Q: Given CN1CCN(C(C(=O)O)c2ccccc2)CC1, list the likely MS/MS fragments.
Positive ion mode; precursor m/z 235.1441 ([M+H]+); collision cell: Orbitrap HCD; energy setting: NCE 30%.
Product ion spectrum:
<m_z>58.065 70.065 79.054 91.054 99.092 100.099 101.107 107.049 135.044 146.096 189.139 235.144</m_z>
<rel_int>1000 82 39 40 271 946 915 104 217 40 412 174</rel_int>
<ion>"C3H8N+" "C4H8N+" "C6H7+" "C7H7+" "C5H11N2+" "C5H12N2+" "C5H13N2+" "C7H7O+" "C8H7O2+" "C10H12N+" "C12H17N2+" "C13H19N2O2+"</ion>
